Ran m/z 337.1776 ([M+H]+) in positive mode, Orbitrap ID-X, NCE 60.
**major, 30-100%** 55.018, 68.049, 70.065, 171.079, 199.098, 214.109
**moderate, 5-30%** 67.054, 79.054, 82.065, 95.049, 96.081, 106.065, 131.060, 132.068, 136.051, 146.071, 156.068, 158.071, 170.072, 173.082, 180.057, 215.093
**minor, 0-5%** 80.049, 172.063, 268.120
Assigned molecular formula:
C18H20N6O
Structure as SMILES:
c1nc(-n2nc(C)cc2C)ccc1-c1noc(C2CC23CCNC3)n1
